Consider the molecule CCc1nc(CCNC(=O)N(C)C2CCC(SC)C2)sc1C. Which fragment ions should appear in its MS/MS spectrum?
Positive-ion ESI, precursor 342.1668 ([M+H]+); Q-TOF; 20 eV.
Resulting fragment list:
146.1004;36 C7H16NS+|197.0751;100 C9H13N2OS+|199.0718;5|342.1665;4 C16H28N3OS2+
CCS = 182.9
